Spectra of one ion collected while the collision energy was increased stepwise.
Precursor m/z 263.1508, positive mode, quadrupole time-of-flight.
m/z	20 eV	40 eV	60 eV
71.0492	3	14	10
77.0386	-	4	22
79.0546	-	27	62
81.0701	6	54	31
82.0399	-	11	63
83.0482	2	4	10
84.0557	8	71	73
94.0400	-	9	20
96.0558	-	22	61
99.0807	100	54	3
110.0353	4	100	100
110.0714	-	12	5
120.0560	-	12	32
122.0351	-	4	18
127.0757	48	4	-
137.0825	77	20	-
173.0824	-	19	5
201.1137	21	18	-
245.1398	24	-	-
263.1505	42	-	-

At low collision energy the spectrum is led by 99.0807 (C6H11O+); at high energy, 110.0353 (C4H4N3O+) takes over.
1. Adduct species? [M+H]+
2. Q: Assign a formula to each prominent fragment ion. 245.1398 C13H17N4O+, 201.1137 C11H13N4+, 173.0824 C9H9N4+, 137.0825 C6H9N4+, 127.0757 C7H11O2+, 122.0351 C5H4N3O+, 120.0560 C6H6N3+, 110.0714 C5H8N3+
3. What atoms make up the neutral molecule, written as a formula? C13H18N4O2
4. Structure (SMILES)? CC1OCCCC1C(=O)Nc1ccn(CCC#N)n1
